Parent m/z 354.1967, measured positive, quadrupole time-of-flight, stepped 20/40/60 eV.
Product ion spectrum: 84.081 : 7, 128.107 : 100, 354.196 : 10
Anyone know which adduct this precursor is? [M+H]+. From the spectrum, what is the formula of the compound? C16H27N5O2S. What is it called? 1-[4-(3-ethyl-1,2,4-thiadiazol-5-yl)piperazin-1-yl]-2-methyl-2-(morpholin-4-yl)propan-1-one. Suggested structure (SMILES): CCc1nsc(N2CCN(C(=O)C(C)(C)N3CCOCC3)CC2)n1.
